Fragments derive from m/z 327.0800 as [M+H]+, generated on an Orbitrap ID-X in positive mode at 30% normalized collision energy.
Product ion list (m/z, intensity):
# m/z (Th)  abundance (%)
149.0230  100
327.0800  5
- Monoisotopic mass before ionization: 326.0725
- Formulas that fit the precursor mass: C8H16FN6O3PS (+0.3 ppm), C17H14N2O3S (+0.6 ppm), C17H11F5O (-0.9 ppm), C9H18N4O5S2 (+2.6 ppm), C13H18F3O2PS (+3.1 ppm); 44 CHNOPSFCl formulas within 5 ppm
- MolecularFormula: C17H14N2O3S
- Formula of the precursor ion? C17H15N2O3S+
- Proposed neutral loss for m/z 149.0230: C9H10N2S
- Structure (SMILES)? Cc1cc(C)c2nc(NC(=O)c3ccc4c(c3)OCO4)sc2c1
- Identify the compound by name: N-(4,6-dimethyl-1,3-benzothiazol-2-yl)-1,3-benzodioxole-5-carboxamide
